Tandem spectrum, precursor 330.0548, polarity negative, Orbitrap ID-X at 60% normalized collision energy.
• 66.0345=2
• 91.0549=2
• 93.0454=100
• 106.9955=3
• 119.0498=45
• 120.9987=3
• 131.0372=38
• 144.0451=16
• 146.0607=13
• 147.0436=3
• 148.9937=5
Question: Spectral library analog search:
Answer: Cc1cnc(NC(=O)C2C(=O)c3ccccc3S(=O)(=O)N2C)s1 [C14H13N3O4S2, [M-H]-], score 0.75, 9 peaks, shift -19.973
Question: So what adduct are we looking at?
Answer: [M-H]-
Question: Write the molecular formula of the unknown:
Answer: C15H13N3O4S
Question: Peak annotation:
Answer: 148.9937 C7H3NOS-, 147.0436 C7H5N3O-, 146.0607 C9H8NO-, 131.0372 C8H5NO-, 119.0498 C8H7O-, 93.0454 C5H5N2-
Question: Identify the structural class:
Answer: Organoheterocyclic compounds / Benzothiazines
Question: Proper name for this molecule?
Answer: piroxicam
Question: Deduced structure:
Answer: CN1C(C(=O)Nc2ccccn2)=C(O)c2ccccc2S1(=O)=O
